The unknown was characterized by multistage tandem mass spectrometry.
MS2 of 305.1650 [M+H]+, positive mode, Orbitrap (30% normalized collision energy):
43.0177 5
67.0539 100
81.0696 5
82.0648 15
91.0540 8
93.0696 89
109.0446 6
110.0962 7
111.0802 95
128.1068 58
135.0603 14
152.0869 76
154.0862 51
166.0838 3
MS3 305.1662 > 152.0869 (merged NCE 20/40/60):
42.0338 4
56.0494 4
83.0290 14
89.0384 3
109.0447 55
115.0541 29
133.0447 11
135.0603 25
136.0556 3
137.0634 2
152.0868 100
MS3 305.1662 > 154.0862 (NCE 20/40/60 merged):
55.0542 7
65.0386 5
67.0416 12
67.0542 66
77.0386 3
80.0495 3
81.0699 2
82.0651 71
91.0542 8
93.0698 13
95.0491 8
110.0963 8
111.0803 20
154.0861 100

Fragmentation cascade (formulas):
C17H22FN2O2+ -(C8H11NO2)-> C9H11FN+
C17H22FN2O2+ -(C9H10FN)-> C8H12NO2+
FORMULA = C17H21FN2O2
SMILES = O=C(NC1CC1c1cccc(F)c1)N1C2CCC1C(CO)C2
